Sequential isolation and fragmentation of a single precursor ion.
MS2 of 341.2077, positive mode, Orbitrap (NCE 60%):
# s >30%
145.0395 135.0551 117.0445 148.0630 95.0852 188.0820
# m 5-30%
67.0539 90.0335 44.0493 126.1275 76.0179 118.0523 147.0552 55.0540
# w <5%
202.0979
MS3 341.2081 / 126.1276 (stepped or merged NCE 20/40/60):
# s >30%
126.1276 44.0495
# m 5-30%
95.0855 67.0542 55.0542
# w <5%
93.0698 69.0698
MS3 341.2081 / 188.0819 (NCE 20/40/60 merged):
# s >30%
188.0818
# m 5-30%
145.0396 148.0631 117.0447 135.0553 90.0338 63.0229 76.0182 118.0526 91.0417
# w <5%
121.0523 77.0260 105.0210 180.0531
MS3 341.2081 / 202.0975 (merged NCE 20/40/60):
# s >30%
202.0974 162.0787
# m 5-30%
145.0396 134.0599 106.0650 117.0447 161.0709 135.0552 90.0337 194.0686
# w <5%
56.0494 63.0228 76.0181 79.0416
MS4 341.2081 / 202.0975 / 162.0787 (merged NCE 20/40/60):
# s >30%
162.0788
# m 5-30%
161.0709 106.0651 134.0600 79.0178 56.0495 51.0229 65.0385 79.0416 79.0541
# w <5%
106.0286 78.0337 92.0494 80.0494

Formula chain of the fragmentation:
C18H25N6O+, minus C10H9N5O gives C8H16N+
C18H25N6O+, minus C8H15N3 gives C10H10N3O+
C18H25N6O+, minus C7H13N3 gives C11H12N3O+, minus C2H2N gives C9H10N2O+
Q: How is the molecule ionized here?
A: [M+H]+
Q: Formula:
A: C18H24N6O
Q: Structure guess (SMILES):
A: CN1CCN(C(=O)c2cncc(-n3ccnn3)c2)C2(CCCCC2)C1
